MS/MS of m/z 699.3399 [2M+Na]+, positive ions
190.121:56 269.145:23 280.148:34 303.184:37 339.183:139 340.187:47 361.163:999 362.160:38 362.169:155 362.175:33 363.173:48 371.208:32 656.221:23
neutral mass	338.1743
formula	C19H22N4O2
precursor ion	C38H44N8NaO4+
smiles	NC(=O)CCn1ccc(NC(=O)C2CC23CCCc2ccccc23)n1
instrument	Bruker timsTOF Pro 2
collision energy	20/40/60 eV combined
ccs	242.8
